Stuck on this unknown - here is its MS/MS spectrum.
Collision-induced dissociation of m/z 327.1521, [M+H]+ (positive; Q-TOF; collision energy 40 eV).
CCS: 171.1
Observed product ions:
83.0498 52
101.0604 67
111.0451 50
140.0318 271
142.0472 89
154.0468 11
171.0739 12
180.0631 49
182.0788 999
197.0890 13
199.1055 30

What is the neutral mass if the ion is [M+H]+? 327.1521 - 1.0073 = 326.1448 Da.
Accurate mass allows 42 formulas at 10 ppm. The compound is C16H20F2N2O3 (+1.9 ppm, 7 rings plus double bonds).
Product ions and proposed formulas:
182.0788 C10H10F2N+, loss of C6H11NO3
180.0631 C10H8F2N+, loss of C6H13NO3
142.0472 C7H6F2N+, loss of C9H15NO3
140.0318 C7H4F2N+, loss of C9H17NO3
101.0604 C5H9O2+, loss of C11H12F2N2O
83.0498 C5H7O+, loss of C11H14F2N2O2
The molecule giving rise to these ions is O=C(O)CCCCC(=O)NC1CCN(c2c(F)cccc2F)C1 (C16H20F2N2O3).
